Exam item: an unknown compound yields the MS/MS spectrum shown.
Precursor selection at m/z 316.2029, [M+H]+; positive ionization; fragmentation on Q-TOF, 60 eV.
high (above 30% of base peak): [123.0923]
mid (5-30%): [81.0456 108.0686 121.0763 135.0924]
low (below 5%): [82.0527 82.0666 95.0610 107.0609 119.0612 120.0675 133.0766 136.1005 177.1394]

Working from [M+H]+: M = 316.2029 - 1.0073 = 315.1956 Da.
Filtering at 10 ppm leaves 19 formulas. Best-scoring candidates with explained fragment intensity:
C11H25N9S +0.8 ppm, 96%
C18H25N3O2 +3.0 ppm, 96%
C13H23F2N7 -8.5 ppm, 96%
Candidates C18H25N3O2 and C11H25N9S share identical fragment coverage; final call C18H25N3O2 (+3.0 ppm, RDBE 8).
Observed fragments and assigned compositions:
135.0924 C8H11N2+, loss of C10H15NO2
123.0923 C7H11N2+, loss of C11H15NO2
121.0763 C7H9N2+, loss of C11H17NO2
108.0686 C6H8N2+, loss of C12H18NO2
81.0456 C4H5N2+, loss of C14H21NO2
Taken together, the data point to C#CCOCCC(=O)N1CC(C)(C)C1c1nccn1CC1CC1 (C18H25N3O2).
